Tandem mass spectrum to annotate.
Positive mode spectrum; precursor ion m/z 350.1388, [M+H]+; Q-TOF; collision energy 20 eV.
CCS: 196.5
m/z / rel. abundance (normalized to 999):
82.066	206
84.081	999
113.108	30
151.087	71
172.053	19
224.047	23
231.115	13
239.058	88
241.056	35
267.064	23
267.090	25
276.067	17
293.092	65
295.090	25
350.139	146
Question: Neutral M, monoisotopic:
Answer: 349.1306
Question: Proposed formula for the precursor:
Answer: C16H21ClN5O2+
Question: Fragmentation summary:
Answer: 84.081 C5H10N+; 82.066 C5H8N+
Question: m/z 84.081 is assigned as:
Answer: C5H10N+
Question: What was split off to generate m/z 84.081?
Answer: C11H11ClN4O2
Question: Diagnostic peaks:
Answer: 84.081 = tetrahydropyridinium (piperidine type)
Question: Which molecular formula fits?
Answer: C16H20ClN5O2
Question: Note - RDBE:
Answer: 9
Question: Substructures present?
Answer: amide; secondary amine; benzene ring; piperidine; aryl chloride
Question: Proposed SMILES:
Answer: CCOc1c(Cl)cccc1NC(=O)c1cn(C2CCNCC2)nn1
